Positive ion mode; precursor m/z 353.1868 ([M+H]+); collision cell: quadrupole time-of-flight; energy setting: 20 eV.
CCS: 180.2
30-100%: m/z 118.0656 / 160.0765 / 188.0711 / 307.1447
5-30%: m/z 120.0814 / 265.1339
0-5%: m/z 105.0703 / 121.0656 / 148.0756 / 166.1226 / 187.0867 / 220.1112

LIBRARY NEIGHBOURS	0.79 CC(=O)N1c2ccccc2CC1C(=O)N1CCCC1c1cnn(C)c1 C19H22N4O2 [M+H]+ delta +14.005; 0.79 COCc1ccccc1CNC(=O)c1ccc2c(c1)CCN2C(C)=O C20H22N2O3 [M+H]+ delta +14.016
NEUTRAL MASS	352.1787
FORMULA	C21H24N2O3
DIAGNOSTIC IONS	120.0814 = phenylalanine immonium
RDBE	11
SMILES	CCOCc1ccccc1CNC(=O)C1Cc2ccccc2N1C(C)=O
